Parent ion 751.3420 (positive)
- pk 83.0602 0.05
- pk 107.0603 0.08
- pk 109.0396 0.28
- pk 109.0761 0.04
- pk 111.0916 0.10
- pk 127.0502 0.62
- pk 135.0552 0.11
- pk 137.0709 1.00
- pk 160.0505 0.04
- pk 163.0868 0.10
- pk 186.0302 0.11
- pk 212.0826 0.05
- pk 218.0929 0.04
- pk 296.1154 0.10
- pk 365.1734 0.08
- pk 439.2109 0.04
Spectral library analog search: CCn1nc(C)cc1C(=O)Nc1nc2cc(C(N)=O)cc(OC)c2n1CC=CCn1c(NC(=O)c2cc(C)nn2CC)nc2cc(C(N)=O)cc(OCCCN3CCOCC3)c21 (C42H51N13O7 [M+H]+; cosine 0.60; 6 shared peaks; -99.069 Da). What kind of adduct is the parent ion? [M+H]+. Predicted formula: C37H42N12O6. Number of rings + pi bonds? 23. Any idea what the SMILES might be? CCn1nc(C)cc1C(=O)Nc1nc2cc(C(N)=O)ccc2n1CC=CCn1c(NC(=O)c2cc(C)nn2CC)nc2cc(C(N)=O)cc(OCCCO)c21. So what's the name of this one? STING agonist-3. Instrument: Orbitrap ID-X. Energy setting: stepped or merged NCE 20/30/60.
